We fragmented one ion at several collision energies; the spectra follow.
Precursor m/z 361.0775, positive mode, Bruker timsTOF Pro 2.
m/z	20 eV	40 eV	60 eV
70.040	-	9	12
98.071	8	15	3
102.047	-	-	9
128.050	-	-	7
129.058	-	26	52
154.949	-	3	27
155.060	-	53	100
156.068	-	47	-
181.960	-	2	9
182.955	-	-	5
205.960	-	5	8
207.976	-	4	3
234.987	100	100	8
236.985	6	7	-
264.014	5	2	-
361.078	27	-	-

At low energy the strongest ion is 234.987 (C10H8BrN2+), but at high energy 155.060 (C10H7N2+) outgrows it.
Adduct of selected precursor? [M+H]+. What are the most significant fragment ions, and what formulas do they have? 234.987 C10H8BrN2+; 156.068 C10H8N2+; 155.060 C10H7N2+; 154.949 C6H4Br+; 98.071 C4H8N3+; 70.040 C2H4N3+. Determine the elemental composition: C15H17BrN6. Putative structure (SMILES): CCn1nncc1CNCc1cnn(-c2ccc(Br)cc2)c1.
